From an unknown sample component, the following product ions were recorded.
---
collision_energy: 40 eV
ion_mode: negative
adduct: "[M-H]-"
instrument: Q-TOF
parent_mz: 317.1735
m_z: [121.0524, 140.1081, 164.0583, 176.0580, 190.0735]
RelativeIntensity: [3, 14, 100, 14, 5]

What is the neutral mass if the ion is [M-H]-? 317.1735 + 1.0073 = 318.1808 Da.
Accurate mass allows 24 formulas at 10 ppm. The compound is C15H22N6O2 (+1.1 ppm, 8 rings plus double bonds).
Sub-formulas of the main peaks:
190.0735 C8H8N5O-, loss of C7H13NO
176.0580 C7H6N5O-, loss of C8H15NO
164.0583 C6H6N5O-, loss of C9H15NO
140.1081 C8H14NO-, loss of C7H7N5O
121.0524 C5H5N4-, loss of C10H16N2O2
Here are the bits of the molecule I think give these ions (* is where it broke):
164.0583 *N(*)c1nc2c(cnn2C)c(=O)[nH]1
Output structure CCCNC(=O)C1CCCN(c2nc3c(cnn3C)c(=O)[nH]2)C1, formula C15H22N6O2.
